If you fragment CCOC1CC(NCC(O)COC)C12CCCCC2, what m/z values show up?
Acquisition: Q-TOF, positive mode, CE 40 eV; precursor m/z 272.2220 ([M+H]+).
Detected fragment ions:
mz	Int. [%]	label
67.0549	18	C5H7+
69.0707	3	C5H9+
77.0393	43	C6H5+
79.0549	97	C6H7+
81.0706	23	C6H9+
85.0653	6	C5H9O+
91.0549	21	C7H7+
93.0705	100	C7H9+
95.0861	20	C7H11+
97.0651	4	C6H9O+
105.0708	5	C8H9+
119.0856	2	C9H11+
121.1018	39	C9H13+
